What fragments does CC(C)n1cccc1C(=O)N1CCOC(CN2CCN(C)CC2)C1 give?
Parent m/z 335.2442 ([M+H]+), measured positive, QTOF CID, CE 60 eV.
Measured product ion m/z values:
strong (>30%): 94.029
medium (5-30%): 136.076 66.034
Collision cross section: 174.7
